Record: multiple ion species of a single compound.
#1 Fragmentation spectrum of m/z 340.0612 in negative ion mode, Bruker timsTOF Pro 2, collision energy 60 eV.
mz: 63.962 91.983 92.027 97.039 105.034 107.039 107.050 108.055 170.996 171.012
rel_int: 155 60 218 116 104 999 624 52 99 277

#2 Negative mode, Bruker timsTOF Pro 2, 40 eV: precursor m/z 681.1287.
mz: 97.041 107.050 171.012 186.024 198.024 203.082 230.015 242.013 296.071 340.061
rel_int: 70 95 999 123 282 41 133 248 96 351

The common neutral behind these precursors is 341.0685 from 340.0612 as [M-H]-; 341.0680 from 681.1287 as [2M-H]-.
Q: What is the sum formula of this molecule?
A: C13H15N3O6S
Q: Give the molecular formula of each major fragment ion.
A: from the [M-H]- precursor, 171.012 C7H7O3S-, 107.050 C7H7O-, 97.039 C4H5N2O-, 92.027 C4H2N3-, 63.962 O2S-
Q: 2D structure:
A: n1c(C)noc1CCNS(=O)(=O)c1ccc(C(=O)O)c(OC)c1
